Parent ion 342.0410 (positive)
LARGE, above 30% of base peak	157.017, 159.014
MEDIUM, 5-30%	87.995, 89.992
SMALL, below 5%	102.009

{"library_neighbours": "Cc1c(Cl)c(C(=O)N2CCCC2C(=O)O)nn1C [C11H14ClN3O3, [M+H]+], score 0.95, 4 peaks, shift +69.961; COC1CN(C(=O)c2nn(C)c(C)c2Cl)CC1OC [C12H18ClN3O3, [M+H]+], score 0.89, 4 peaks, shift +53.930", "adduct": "[M+H]+", "formula": "C14H13Cl2N3O3", "fragments": "157.017 C6H6ClN2O+", "smiles": "COC(=O)c1ccc(NC(=O)c2nn(C)c(C)c2Cl)cc1Cl", "instrument": "Bruker timsTOF Pro 2", "collision_energy": "60 eV", "ccs": "178.4"}
